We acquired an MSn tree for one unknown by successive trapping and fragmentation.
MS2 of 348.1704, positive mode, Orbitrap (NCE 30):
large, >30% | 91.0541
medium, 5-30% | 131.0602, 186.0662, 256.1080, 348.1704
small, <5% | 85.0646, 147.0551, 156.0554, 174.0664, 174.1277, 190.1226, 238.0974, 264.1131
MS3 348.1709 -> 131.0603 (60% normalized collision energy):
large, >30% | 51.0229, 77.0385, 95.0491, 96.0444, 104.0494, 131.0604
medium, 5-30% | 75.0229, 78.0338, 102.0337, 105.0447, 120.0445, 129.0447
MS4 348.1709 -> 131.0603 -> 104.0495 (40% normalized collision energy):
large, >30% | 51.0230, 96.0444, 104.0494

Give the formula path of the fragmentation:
C21H22N3O2+ -(C13H15NO2)-> C8H7N2+ -(CHN)-> C7H6N+
Precursor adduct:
[M+H]+
Molecular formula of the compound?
C21H21N3O2
Identify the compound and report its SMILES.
O=C(c1nccc2cccnc12)N(Cc1ccccc1)CC1CCCO1
